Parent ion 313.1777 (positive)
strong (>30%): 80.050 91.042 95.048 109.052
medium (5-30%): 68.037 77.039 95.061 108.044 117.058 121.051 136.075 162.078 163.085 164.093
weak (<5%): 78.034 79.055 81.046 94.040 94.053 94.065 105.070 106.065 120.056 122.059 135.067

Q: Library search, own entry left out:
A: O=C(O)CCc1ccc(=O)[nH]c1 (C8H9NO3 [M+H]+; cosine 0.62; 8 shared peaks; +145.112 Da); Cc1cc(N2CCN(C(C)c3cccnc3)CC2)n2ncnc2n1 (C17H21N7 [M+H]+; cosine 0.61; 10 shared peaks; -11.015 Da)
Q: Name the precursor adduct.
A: [M+H]+
Q: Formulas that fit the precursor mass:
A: C16H20N6O (+1.8 ppm), C20H24O3 (-6.8 ppm), C12H26ClFN4O2 (-7.7 ppm); 31 CHNOPSFCl formulas within 10 ppm
Q: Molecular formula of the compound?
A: C16H20N6O
Q: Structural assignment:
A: CCCOc1cc(CNc2c(C)c(C)nc3ncnn23)ccn1
Q: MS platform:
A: Bruker timsTOF Pro 2
Q: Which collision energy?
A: 60 eV
Q: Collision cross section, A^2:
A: 181.8
